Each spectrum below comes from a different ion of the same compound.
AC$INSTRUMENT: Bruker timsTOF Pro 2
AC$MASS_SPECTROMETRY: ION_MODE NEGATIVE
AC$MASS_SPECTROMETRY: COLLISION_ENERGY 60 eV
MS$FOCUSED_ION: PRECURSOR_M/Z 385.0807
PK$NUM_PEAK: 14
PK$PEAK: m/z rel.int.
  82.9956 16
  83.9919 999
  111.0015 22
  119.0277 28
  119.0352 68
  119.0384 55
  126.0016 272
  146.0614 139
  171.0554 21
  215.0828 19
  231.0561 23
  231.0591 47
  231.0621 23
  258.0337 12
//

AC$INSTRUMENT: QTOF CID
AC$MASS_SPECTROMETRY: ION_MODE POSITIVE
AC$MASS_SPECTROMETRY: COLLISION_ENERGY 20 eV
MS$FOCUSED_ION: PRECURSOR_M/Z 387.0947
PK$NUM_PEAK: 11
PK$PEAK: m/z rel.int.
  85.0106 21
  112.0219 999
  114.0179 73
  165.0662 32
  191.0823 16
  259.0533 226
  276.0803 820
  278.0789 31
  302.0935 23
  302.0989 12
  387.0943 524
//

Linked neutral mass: 386.0880 from 385.0807 as [M-H]-; 386.0874 from 387.0947 as [M+H]+
Q: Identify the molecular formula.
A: C18H18N4O2S2
Q: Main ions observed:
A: from the [M-H]- precursor, 231.0591 C12H11N2OS-, 146.0614 C9H8NO-, 126.0016 C5H4NOS-, 83.9919 C3H2NS-
Q: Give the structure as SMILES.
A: CC(NC(=O)c1ccc(C(=O)NC(C)c2cncs2)cc1)c1cncs1
